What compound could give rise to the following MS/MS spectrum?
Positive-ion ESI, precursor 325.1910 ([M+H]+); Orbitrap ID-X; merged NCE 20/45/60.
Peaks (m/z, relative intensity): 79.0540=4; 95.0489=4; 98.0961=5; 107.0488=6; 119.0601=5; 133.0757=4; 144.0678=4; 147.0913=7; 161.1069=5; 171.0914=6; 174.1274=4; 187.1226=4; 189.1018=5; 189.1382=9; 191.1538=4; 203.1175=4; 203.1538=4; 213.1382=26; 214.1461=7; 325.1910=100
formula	C20H24N2O2
smiles	CC1CCN(c2ccccc2NC(=O)COc2ccccc2)CC1
